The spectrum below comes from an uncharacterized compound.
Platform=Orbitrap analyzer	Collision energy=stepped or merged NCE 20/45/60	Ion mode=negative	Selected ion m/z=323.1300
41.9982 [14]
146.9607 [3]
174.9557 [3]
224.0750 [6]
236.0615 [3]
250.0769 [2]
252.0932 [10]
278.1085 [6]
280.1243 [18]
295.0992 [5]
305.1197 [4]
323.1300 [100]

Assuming [M-H]-, subtracting the adduct gives 323.1300 + 1.0073 = 324.1373 Da for the neutral.
Taking C18H17FN4O from the 23 candidates at 5 ppm (-4.2 ppm error, RDBE 12).
Peak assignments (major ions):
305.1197 C18H14FN4-, loss of water (H2O)
295.0992 C16H12FN4O-, loss of ethylene (C2H4)
280.1243 C17H15FN3-, loss of isocyanic acid (CHNO)
278.1085 C17H13FN3-, loss of formamide (or NH3 + CO) (CH3NO)
252.0932 C15H11FN3-, loss of C3H5NO
224.0750 C14H9FN2-, loss of C4H7N2O
41.9982 CNO-, loss of C17H16FN3; cyanate
Substructure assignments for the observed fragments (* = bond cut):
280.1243 *c1cccc2[nH]c(-c3ccc(C4CCCN4)cc3F)nc12
278.1085 *c1cccc2[nH]c(-c3ccc(C4CCCN4)cc3F)nc12
ID: NC(=O)c1cccc2[nH]c(-c3ccc(C4CCCN4)cc3F)nc12  FORMULA: C18H17FN4O
Stereochemistry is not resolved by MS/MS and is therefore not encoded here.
